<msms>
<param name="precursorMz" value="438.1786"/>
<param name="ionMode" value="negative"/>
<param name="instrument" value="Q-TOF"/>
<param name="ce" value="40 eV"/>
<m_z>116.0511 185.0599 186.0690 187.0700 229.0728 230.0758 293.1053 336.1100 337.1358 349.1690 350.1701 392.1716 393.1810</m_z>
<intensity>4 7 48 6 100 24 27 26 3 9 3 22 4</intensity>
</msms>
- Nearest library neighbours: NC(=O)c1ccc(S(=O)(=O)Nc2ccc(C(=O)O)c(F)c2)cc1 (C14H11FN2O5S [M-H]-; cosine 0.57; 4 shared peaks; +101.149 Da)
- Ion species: [M+HCOO]-
- Formula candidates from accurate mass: C13H25ClFN9O2 (+0.1 ppm), C21H23N5O3 (+0.8 ppm), C13H27F4N5O2S (-4.5 ppm), C17H27N7S2 (+8.8 ppm); 81 CHNOPSFCl formulas within 10 ppm
- What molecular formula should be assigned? C21H23N5O3
- Hydrogen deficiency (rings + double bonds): 13
- What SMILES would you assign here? CC(C)(C)Oc1ccc(CNC(=O)c2cc(C(N)=O)n(-c3ccccc3)n2)cn1
